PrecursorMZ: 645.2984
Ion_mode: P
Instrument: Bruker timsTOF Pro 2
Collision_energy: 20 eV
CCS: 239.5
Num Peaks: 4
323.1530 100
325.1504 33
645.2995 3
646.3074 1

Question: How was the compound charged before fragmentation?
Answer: [2M+H]+
Question: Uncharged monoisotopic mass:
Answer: 322.1448
Question: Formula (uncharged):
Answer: C17H23ClN2O2
Question: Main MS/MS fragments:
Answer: 323.1530 C17H24ClN2O2+
